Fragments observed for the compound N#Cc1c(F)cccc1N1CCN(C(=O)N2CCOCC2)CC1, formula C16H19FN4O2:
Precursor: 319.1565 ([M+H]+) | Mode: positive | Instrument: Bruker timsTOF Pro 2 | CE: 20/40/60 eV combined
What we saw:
m/z 70.0291(33) 114.0558(100) 163.0677(6) 189.0825(3) 190.0786(5) 204.0933(4) 232.0887(45) 319.1559(19).
Ion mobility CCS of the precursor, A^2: 169.5
